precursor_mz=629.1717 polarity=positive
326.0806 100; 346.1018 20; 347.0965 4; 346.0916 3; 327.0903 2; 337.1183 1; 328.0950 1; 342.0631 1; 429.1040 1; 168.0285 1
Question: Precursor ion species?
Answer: [2M+Na]+
Question: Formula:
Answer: C16H14FNO4
Question: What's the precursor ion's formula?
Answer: C32H28F2N2NaO8+
Question: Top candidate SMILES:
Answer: O=C(O)c1coc(C(=O)NCC2(c3ccccc3F)CC2)c1
Question: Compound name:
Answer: 5-({[1-(2-fluorophenyl)cyclopropyl]methyl}carbamoyl)furan-3-carboxylic acid
Question: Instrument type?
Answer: Bruker timsTOF Pro 2
Question: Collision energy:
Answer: 20 eV
Question: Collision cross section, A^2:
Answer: 237.6
